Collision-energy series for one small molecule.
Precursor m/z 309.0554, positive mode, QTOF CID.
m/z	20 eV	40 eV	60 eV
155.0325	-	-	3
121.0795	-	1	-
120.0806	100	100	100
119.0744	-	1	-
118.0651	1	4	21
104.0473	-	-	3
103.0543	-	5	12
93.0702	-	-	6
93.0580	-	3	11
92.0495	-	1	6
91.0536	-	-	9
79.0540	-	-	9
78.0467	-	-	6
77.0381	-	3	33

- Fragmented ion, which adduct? [M+H]+
- What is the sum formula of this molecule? C15H14Cl2N2O
- Which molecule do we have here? N-(2,4-dichlorophenyl)-2-(phenylamino)propanamide
- Putative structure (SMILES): c1cccc(NC(C)C(=O)Nc2ccc(Cl)cc2Cl)c1
